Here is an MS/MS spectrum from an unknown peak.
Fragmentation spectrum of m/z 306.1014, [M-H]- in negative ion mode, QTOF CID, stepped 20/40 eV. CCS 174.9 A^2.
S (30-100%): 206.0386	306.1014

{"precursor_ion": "C15H17ClN3O2-", "formula": "C15H18ClN3O2", "rdbe": "8", "smiles": "CN1C(=O)CC(NC(=O)N2CCC2)C1c1ccc(Cl)cc1", "name": "N-[2-(4-chlorophenyl)-1-methyl-5-oxopyrrolidin-3-yl]azetidine-1-carboxamide"}
